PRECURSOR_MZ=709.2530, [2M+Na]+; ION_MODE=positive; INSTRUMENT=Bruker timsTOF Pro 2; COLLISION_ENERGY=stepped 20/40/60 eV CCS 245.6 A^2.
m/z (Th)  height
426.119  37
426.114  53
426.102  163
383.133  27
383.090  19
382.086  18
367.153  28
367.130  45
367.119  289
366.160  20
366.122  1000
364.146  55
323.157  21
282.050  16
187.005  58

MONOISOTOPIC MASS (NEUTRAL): 343.1332
What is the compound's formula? C18H18FN3O3
Q: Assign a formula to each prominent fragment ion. 366.122 C18H18FN3NaO3+
